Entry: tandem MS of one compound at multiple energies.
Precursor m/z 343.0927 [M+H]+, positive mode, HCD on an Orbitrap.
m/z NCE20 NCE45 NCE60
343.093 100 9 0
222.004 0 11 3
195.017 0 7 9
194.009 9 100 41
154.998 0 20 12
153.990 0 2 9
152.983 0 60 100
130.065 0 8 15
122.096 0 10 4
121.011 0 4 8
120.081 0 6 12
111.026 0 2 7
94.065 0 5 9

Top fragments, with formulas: 222.004 C10H8NOS2+, 194.009 C9H8NS2+, 130.065 C9H8N+, 122.096 C8H12N+, 120.081 C8H10N+. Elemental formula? C18H18N2OS2. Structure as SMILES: CCc1ccccc1NC(=O)Cc1sc(C)nc1-c1cccs1.
